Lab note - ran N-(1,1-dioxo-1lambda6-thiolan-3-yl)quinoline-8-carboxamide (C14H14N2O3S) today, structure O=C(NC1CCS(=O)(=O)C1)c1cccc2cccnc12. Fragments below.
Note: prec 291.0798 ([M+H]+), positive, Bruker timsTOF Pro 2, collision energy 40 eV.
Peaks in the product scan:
S (> 30 %): 128.050; 156.045
M (5–30 %): 155.061
W (≤ 5 %): 101.039
Ion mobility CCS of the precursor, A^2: 164.8
